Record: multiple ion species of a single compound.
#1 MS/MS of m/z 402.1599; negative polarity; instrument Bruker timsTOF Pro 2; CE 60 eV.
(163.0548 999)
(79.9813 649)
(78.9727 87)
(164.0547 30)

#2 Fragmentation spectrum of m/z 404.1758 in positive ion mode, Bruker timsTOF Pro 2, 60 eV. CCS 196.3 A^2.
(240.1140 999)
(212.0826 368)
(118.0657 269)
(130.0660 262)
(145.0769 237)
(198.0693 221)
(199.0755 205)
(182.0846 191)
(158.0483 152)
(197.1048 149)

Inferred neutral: 403.1672 from 402.1599 as [M-H]-; 403.1685 from 404.1758 as [M+H]+
FORMULA: C19H25N5O3S
FRAGMENTS: from the [M+H]+ precursor, 240.1140 C14H14N3O+; 212.0826 C12H10N3O+
SMILES: O=C(Nc1c(C)c(C2CC2)nn1-c1ccccc1)N1CCC(S(N)(=O)=O)CC1
NAME: N-(3-cyclopropyl-4-methyl-1-phenyl-1H-pyrazol-5-yl)-4-sulfamoylpiperidine-1-carboxamide
